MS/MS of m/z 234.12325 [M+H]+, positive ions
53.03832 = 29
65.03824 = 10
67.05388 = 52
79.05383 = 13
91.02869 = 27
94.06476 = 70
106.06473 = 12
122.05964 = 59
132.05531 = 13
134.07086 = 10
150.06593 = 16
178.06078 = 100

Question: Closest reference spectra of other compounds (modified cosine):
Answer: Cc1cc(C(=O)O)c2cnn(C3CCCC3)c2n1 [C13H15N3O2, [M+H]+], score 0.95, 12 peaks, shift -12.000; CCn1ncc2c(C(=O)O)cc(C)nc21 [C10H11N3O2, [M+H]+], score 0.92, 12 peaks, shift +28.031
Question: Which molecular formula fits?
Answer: C12H15N3O2
Question: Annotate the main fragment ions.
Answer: 178.06078 C8H8N3O2+; 150.06593 C7H8N3O+; 134.07086 C7H8N3+; 132.05531 C7H6N3+
Question: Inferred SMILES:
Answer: CCC(C)n1ncc2c(C(=O)O)cc(C)nc21
Question: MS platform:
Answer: Orbitrap ID-X
Question: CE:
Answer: 60% (normalized)
